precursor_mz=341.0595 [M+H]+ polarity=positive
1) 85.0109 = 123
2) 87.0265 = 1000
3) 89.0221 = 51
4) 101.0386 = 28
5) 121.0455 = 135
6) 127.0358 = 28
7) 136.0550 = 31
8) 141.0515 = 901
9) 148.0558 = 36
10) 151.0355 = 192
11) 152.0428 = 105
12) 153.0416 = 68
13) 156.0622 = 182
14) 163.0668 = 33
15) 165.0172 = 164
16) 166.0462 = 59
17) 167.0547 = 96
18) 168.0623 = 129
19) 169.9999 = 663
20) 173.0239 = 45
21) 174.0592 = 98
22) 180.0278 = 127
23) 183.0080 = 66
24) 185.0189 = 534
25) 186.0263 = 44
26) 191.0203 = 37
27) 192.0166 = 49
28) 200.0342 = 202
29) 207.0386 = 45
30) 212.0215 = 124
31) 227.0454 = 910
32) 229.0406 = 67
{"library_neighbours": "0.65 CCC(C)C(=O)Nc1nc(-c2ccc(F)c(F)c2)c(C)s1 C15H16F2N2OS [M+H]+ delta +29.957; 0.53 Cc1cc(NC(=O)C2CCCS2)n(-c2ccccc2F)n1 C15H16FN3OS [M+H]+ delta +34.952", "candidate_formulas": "C11H18Cl2N4O2S (-1.6 ppm), C15H14F2N2OS2 (+1.9 ppm), C19H14Cl2N2 (-3.5 ppm), C23H7F3 (+6.6 ppm), C9H19ClF2N2O3S2 (+8.4 ppm); 118 CHNOPSFCl formulas within 10 ppm", "formula": "C15H14F2N2OS2", "groups": "amide; thioether; benzene ring; thiazole; aryl fluoride", "smiles": "Cc1cc(-c2csc(NC(=O)C3CCSC3)n2)c(F)cc1F", "instrument": "Bruker timsTOF Pro 2", "collision_energy": "60 eV", "ccs": "176.5"}
